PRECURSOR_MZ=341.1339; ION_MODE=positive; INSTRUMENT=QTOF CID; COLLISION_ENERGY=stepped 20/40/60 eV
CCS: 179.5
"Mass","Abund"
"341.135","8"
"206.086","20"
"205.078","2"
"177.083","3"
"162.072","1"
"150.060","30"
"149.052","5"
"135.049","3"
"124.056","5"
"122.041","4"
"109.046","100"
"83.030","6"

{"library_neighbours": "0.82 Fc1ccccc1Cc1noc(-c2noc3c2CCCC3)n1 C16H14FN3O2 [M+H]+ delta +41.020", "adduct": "[M+H]+", "formula": "C16H21FN2O3S", "fragments": "149.052 C8H6FN2+; 109.046 C7H6F+", "groups": "sulfone; benzene ring; aryl fluoride", "smiles": "n1c(Cc2ccc(F)cc2)noc1C(C)S(=O)(=O)CCC(C)C", "name": "3-[(4-fluorophenyl)methyl]-5-[1-(3-methylbutanesulfonyl)ethyl]-1,2,4-oxadiazole"}
